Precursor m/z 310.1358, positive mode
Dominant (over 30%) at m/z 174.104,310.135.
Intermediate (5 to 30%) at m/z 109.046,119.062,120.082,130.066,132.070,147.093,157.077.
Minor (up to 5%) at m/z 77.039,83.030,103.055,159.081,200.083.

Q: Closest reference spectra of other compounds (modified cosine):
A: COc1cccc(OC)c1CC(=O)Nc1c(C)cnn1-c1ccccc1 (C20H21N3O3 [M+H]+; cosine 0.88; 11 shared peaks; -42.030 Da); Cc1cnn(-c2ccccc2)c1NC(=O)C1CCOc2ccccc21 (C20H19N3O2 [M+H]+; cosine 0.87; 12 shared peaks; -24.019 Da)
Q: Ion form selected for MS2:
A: [M+H]+
Q: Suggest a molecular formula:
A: C18H16FN3O
Q: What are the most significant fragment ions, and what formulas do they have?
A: 109.046 C7H6F+
Q: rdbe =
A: 12
Q: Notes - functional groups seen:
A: amide; benzene ring; pyrazole; aryl fluoride
Q: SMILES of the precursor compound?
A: Cc1cnn(-c2ccccc2)c1NC(=O)Cc1cccc(F)c1
Q: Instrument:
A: Bruker timsTOF Pro 2
Q: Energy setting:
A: 20/40/60 eV combined
Q: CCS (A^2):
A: 168.2
